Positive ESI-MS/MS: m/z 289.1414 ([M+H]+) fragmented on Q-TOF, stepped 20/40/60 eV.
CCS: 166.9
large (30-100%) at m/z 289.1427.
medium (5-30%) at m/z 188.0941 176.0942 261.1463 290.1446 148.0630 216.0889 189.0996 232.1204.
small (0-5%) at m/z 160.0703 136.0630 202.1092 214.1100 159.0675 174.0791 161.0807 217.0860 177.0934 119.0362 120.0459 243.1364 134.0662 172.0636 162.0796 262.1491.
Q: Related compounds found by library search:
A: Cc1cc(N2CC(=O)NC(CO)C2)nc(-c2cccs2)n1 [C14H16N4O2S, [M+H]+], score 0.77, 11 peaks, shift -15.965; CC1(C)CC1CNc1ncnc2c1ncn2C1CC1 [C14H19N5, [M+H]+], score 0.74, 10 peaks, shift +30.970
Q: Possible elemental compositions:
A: C15H19F3O2 (+1.4 ppm), C13H16N6O2 (+2.3 ppm), C7H21ClN6O4 (+9.9 ppm); 28 CHNOPSFCl formulas within 10 ppm
Q: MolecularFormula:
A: C13H16N6O2
Q: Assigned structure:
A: N1C(=O)CN(c2ncnc3c2ncn3C2CC2)CC1CO
